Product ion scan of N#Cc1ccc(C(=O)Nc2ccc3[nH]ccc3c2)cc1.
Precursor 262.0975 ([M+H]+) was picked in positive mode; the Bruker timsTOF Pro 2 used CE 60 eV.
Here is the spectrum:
>30%:
102.0343 [C7H4N+]
5-30%:
130.0408 130.0299 [C8H4NO+] 89.0388 [C7H5+] 75.0240 [C6H3+]
<5%:
129.0475 [C8H5N2+] 120.0460 [C7H6NO+] 117.0575 [C8H7N+] 116.0501 [C8H6N+] 106.0660 76.0182 74.0153 [C6H2+]
